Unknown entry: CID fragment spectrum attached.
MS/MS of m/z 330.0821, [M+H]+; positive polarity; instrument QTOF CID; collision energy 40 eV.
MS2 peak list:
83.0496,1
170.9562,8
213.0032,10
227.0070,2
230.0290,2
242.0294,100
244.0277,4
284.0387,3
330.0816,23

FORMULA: C13H20BrN3O2
SMILES: Cc1nc(C(C)C)nc(NCC2(CO)COC2)c1Br
NAME: [3-({[5-bromo-6-methyl-2-(propan-2-yl)pyrimidin-4-yl]amino}methyl)oxetan-3-yl]methanol
